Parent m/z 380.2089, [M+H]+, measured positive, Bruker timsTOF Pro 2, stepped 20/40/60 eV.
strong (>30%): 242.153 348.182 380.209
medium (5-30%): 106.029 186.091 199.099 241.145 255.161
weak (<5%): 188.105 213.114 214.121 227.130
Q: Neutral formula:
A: C21H25N5O2
Q: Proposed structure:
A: COC(=O)c1cc(CNc2cc(-c3nnc4n3CCCCC4)ccc2C)c[nH]1
